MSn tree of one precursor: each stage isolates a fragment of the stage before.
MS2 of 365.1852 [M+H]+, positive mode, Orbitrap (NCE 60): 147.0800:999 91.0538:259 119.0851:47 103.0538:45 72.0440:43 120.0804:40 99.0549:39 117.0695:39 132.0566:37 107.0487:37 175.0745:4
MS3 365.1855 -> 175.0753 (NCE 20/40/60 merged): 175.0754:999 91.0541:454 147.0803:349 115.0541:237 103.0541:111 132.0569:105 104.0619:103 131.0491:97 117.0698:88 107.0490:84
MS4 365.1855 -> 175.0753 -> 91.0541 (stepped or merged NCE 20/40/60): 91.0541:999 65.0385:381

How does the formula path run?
C22H25N2O3+ -(C11H14N2O)-> C11H11O2+ -(C4H4O2)-> C7H7+
Q: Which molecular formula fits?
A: C22H24N2O3
Q: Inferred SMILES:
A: COc1ccc2c(c1)C(C(=O)N1CCNC(=O)C1c1ccccc1C)CC2
